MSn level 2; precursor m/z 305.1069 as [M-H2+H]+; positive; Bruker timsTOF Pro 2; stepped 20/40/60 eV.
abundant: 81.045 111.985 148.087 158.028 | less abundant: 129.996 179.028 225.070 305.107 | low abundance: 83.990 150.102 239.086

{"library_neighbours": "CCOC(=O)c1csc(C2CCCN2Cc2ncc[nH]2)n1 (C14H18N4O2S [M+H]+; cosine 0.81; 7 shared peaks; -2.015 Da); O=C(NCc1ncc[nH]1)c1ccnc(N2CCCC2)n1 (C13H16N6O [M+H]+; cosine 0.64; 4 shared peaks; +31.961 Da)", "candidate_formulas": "C14H18N4O2S (+0.7 ppm), C22H14N2 (-1.4 ppm), C9H18F4N4OS (+5.0 ppm), C14H23FO2S2 (+9.6 ppm); 42 CHNOPSFCl formulas within 10 ppm", "formula": "C14H18N4O2S", "fragments": "148.087 C8H10N3+; 111.985 C4H2NOS+; 81.045 C4H5N2+", "name": "ethyl 2-{1-[(1H-pyrazol-3-yl)methyl]pyrrolidin-2-yl}-1,3-thiazole-4-carboxylate", "smiles": "CCOC(=O)c1csc(C2CCCN2Cc2cc[nH]n2)n1"}
